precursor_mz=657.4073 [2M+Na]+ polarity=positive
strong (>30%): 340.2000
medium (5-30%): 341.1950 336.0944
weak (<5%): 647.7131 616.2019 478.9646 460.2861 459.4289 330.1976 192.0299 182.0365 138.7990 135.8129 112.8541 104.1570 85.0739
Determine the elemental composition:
C18H27N3O2
Key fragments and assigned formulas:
340.2000 C18H27N3NaO2+
Give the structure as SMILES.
CCC(NC(=O)N1CCNC(=O)CC1)C(C)(C)c1ccccc1
Instrument:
Bruker timsTOF Pro 2
Which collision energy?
60 eV
Collision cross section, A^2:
243.7
